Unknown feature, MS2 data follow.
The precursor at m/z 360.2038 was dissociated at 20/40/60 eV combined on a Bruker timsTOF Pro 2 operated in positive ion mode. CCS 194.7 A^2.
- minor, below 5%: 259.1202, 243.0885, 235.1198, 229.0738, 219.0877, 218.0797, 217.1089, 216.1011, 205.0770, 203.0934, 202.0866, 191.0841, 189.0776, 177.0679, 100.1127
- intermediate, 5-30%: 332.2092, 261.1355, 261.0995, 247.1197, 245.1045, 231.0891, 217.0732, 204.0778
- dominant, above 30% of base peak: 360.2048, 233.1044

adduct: [M+H]+
formula: C18H25N5O3
smiles: COc1cc2nc(N3CCN(CC(C)C)C(=O)C3)nc(N)c2cc1OC
name: 4-(4-amino-6,7-dimethoxyquinazolin-2-yl)-1-(2-methylpropyl)piperazin-2-one
